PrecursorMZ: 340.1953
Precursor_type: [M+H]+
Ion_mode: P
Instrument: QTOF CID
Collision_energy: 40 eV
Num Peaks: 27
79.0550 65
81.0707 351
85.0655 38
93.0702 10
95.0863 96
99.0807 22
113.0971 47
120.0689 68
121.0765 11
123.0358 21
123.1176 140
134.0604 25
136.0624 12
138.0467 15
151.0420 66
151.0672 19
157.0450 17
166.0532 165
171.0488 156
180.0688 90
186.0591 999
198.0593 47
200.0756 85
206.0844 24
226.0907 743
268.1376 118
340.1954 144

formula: C16H23F2N5O
precursor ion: C16H24F2N5O+
groups: methoxy
smiles: CCC1(CC)C(Nc2ccc3nnc(C(F)F)n3n2)C(C)C1OC
